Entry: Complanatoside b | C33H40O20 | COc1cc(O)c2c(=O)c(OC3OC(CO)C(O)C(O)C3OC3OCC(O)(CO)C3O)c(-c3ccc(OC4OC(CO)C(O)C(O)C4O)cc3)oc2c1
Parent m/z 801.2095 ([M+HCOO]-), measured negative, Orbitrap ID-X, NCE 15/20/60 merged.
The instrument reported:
[283.0253 100]
[298.0488 71] "C16H10O6-"
[299.0566 14] "C16H11O6-"
[593.1513 11] "C27H29O15-"
[255.0300 11]
[284.0330 9]
[165.0196 4]
[271.0613 3] "C15H11O5-"
